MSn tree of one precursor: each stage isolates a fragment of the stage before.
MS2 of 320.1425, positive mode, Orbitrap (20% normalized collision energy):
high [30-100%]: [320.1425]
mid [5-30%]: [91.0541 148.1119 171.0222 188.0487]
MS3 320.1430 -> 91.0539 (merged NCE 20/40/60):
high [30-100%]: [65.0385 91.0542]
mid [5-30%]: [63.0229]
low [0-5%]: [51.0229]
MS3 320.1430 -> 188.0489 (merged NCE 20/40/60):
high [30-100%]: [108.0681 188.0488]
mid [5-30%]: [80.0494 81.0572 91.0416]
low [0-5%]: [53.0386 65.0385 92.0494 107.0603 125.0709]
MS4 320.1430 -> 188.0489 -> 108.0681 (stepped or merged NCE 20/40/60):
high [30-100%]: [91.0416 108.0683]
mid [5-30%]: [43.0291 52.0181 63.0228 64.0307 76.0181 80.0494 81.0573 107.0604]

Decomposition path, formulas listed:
C16H22N3O2S+ -(C9H15N3O2S)-> C7H7+
C16H22N3O2S+ -(C10H12)-> C6H10N3O2S+ -(H2NO2S)-> C6H8N2+
Q: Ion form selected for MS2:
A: [M+H]+
Q: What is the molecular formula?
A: C16H21N3O2S
Q: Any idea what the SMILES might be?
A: Cc1cc(S(=O)(=O)NC(C)CCc2ccccc2)cnc1N
